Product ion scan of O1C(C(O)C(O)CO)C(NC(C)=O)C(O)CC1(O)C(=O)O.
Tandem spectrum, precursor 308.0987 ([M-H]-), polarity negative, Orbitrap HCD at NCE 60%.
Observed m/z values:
| peak_mz | INTENSITY | annotation |
| --- | --- | --- |
| 41.0028 | 45 | C2HO- |
| 59.0133 | 65 | C2H3O2- |
| 71.0496 | 44 | C4H7O- |
| 87.0081 | 1000 | C3H3O3- |
| 98.0605 | 366 | C5H8NO- |
| 100.0397 | 26 |  |
